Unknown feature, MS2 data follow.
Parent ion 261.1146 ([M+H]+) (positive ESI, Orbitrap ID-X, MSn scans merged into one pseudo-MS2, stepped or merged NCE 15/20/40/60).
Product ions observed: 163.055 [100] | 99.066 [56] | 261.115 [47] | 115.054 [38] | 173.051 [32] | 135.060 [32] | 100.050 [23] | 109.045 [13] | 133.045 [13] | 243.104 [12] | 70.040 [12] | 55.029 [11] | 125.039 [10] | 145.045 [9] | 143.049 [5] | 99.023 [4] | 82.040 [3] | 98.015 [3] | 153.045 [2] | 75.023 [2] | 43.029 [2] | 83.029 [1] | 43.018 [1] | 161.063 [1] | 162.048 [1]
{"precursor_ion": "C13H14FN4O+", "fragments": "163.055 C10H8FO+, 115.054 C9H7+, 99.066 C3H7N4+", "formula": "C13H13FN4O", "smiles": "c1n[nH]c(CNC(=O)C2CC2c2ccc(F)cc2)n1"}
